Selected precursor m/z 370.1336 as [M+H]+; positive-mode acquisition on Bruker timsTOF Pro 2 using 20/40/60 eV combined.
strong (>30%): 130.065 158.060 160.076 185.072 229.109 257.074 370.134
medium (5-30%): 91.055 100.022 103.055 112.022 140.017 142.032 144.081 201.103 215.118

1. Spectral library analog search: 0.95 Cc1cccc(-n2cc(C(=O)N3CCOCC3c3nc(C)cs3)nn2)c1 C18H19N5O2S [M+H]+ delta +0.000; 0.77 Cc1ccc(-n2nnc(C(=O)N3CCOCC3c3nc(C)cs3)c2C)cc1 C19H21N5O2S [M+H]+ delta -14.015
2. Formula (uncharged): C18H19N5O2S
3. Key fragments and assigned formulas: 229.109 C12H13N4O+, 142.032 C6H8NOS+, 140.017 C6H6NOS+, 112.022 C5H6NS+, 100.022 C4H6NS+, 91.055 C7H7+
4. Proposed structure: N1(C(=O)c2cn(-c3ccc(C)cc3)nn2)CCOCC1c1nc(C)cs1
